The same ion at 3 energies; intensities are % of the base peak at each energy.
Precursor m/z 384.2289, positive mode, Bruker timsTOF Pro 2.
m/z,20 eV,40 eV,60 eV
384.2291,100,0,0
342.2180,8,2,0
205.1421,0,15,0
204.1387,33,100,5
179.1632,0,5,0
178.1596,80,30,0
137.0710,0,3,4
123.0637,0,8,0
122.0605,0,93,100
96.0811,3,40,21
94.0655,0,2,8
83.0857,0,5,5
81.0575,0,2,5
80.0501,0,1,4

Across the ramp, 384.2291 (C22H30N3O3+) is the base peak at the low end and 122.0605 (C7H8NO+) at the high end.
ADDUCT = [M+H]+
FRAGMENTS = 204.1387 C13H18NO+, 178.1596 C12H20N+, 122.0605 C7H8NO+, 96.0811 C6H10N+
FORMULA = C22H29N3O3
SMILES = COc1cc(NC(=O)c2cc(C)n(C3CCCCC3)c2C)ccc1NC(C)=O
